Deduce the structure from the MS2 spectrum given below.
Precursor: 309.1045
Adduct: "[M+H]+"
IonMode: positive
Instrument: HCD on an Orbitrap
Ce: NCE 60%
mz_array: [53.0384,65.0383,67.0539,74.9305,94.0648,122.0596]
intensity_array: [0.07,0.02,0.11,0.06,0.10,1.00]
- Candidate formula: C15H14F2N2O3
- Enter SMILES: Cc1cc(C(=O)NC(C(=O)O)c2cc(F)ccc2F)c(C)[nH]1
